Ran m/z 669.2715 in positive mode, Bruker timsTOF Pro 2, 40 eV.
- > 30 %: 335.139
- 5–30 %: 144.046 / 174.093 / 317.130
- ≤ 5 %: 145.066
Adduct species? [2M+H]+
Enter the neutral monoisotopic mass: 334.1317
Provide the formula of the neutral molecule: C20H18N2O3
Product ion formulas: 335.139 C20H19N2O3+; 317.130 C20H17N2O2+; 144.046 C9H6NO+
Give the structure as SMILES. N#CCc1cccc(C(=O)N2CC(C(=O)O)C(c3ccccc3)C2)c1
